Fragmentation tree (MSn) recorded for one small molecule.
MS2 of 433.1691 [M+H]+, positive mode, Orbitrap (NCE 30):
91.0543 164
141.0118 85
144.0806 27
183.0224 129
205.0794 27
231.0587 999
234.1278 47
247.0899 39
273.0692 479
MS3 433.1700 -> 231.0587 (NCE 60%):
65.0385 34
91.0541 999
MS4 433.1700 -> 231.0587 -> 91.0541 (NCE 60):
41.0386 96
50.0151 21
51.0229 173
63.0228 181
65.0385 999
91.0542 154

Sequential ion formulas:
C24H25N4O2S+ -(C12H14N2O)-> C12H11N2OS+ -(C5H4N2OS)-> C7H7+
- Empirical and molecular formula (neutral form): C24H24N4O2S
- SMILES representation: CC(=O)N(Cc1ccccc1)c1nc(C)c(C(=O)NCCc2c[nH]c3ccccc23)s1
